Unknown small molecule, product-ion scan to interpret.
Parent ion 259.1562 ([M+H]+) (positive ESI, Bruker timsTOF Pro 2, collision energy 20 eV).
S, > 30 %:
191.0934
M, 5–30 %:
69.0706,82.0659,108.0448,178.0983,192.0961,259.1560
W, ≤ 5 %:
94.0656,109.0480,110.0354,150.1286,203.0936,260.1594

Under [M+H]+, neutral M equals 259.1562 - 1.0073 = 258.1489 Da.
We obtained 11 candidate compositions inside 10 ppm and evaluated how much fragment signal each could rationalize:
C11H19FN4O2 -1.1 ppm, 26%
C14H18N4O +3.3 ppm, 89%
C14H26S2 +5.2 ppm, 60%
The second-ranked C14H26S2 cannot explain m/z 108.0448, whereas C14H18N4O assigns it as C6H6NO+.
Preferred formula C14H18N4O -- +3.3 ppm, RDBE 8, strongest fragment support.
Annotated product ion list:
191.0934 C9H11N4O+, loss of C5H8
178.0983 C9H12N3O+, loss of C5H7N
110.0354 C4H4N3O+, loss of C10H15N
108.0448 C6H6NO+, loss of C8H13N3
82.0659 C5H8N+, loss of C9H11N3O
69.0706 C5H9+, loss of C9H10N4O
The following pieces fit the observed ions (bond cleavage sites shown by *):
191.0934 *n1cc(NC(=O)c2cccn2C)cn1
178.0983 *C(=O)Nc1cnn(C(C)C2CC2)c1
110.0354 *C(=O)Nc1cnn(*)c1
108.0448 *C(=O)c1cccn1C
We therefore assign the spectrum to CC(C1CC1)n1cc(NC(=O)c2cccn2C)cn1, a compound of formula C14H18N4O.
